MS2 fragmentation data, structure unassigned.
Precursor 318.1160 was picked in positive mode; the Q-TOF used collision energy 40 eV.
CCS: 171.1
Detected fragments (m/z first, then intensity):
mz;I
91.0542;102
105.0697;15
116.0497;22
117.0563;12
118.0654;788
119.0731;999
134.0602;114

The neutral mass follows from [M+H]+ as 318.1160 - 1.0073 = 317.1087 Da.
formula_candidates=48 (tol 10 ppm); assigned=C17H19NO3S; error=+0.5 ppm; rdbe=9
Formulas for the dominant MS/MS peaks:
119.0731 C8H9N+, loss of C9H11O3S
118.0654 C8H8N+, loss of C9H12O3S
91.0542 C7H7+, loss of C10H13NO3S; benzyl/tropylium
Candidate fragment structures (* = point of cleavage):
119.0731 *N1CCc2ccccc21
118.0654 *N1CCc2ccccc21
91.0542 *Cc1ccccc1*
So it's COc1cc(C)c(C)cc1S(=O)(=O)N1CCc2ccccc21, which fits C17H19NO3S.
